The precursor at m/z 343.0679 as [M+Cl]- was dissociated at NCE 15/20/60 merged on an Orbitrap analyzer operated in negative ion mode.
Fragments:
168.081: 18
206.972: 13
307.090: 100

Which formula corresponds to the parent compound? C18H16N2OS
Proposed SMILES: S=C(NCc1ccco1)Nc1ccc(-c2ccccc2)cc1
